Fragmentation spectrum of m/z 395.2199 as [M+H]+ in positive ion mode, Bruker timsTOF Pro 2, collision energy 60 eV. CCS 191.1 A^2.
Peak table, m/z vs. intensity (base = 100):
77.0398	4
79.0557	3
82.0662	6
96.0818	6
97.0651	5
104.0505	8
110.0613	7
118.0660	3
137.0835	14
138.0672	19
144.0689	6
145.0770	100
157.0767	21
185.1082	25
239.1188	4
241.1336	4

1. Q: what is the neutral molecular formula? C21H26N6O2
2. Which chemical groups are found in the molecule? amide; alcohol; benzene ring; imidazole
3. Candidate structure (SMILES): Cn1cc(CCC(=O)NC2CC(Cn3ccnc3-c3ccccc3)CC2O)nn1
